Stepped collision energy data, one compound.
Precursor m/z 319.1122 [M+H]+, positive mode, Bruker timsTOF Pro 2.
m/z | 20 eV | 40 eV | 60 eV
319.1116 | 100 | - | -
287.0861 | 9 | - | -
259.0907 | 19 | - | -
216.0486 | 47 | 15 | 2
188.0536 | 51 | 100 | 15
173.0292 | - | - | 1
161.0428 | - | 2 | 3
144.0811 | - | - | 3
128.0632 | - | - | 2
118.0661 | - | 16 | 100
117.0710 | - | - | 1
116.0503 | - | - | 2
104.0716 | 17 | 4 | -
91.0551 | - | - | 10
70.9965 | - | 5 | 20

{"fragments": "259.0907 C14H15N2OS+; 216.0486 C12H10NOS+; 188.0536 C11H10NS+; 104.0716 C4H10NO2+", "formula": "C16H18N2O3S", "smiles": "COC(=O)CN(C)C(=O)Cc1csc(-c2cccc(C)c2)n1", "name": "methyl 2-{N-methyl-2-[2-(3-methylphenyl)-1,3-thiazol-4-yl]acetamido}acetate"}
